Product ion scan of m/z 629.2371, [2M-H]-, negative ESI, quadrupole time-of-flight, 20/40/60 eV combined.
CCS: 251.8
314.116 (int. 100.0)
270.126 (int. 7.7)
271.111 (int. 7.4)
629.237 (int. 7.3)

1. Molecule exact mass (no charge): 315.1219
2. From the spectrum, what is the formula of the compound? C16H17N3O4
3. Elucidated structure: CC1(C(=O)Nc2cccc(-c3noc(=O)[nH]3)c2)CC2CCC1O2
